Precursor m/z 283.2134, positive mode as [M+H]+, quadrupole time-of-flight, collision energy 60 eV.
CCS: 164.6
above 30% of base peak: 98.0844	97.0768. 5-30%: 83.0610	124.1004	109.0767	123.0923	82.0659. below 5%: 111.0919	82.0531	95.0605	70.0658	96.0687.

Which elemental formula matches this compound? C14H26N4O2
Detected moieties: methoxy; tertiary amine; piperazine
SMILES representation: C(CN1CCN(C)C(c2nc(C)no2)C1)(OC)C(C)C
